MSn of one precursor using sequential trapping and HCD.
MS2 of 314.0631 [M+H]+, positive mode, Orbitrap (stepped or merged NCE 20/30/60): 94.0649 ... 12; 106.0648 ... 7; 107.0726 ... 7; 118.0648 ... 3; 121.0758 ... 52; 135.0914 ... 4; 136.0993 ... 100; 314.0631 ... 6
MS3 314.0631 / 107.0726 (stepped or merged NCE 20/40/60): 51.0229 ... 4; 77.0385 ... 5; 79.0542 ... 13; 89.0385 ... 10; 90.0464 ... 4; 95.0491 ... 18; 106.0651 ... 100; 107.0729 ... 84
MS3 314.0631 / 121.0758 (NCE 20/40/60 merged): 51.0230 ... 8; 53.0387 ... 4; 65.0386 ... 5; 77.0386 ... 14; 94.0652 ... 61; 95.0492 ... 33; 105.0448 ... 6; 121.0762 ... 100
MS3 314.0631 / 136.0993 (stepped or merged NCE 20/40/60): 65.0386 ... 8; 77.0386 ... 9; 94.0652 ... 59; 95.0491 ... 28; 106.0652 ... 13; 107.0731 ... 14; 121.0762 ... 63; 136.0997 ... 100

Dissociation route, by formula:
C12H16N3O3S2+, minus C5H7N2O3S2 gives C7H9N+
C12H16N3O3S2+, minus C5H7NO3S2 gives C7H9N2+
C12H16N3O3S2+, minus C4H4NO3S2 gives C8H12N2+
Provide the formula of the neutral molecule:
C12H15N3O3S2
What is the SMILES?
COc1cc(S(=O)(=O)Nc2ccccc2N(C)C)sn1
